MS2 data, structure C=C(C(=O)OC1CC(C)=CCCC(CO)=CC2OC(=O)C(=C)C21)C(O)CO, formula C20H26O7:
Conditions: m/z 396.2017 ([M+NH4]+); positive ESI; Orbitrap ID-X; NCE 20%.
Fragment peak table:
(143.0855 0.130)
(173.1326 0.137) (C13H17+)
(183.1170 0.704) (C14H15+)
(185.1325 0.123) (C14H17+)
(201.1274 0.596) (C14H17O+)
(211.1119 0.214) (C15H15O+)
(229.1224 1.000) (C15H17O2+)
(247.1328 0.205) (C15H19O3+)
